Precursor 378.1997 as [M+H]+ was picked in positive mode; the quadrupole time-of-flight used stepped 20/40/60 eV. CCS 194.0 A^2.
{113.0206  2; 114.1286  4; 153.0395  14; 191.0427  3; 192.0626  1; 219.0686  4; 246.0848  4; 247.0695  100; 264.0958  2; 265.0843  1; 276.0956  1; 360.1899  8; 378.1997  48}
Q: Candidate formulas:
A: C14H31Cl2F2N5 (-0.1 ppm), C20H25F2N3O2 (+2.5 ppm), C10H23F4N9O2 (+3.6 ppm), C18H33FNO2PS (-7.8 ppm); 58 CHNOPSFCl formulas within 10 ppm
Q: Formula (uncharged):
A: C20H25F2N3O2
Q: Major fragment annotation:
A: 360.1899 C20H24F2N3O+; 247.0695 C13H9F2N2O+; 246.0848 C13H10F2N3+; 114.1286 C7H16N+
Q: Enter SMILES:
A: CCCC(CCO)CNC(=O)c1nn(-c2ccc(F)c(F)c2)c2c1CCC2
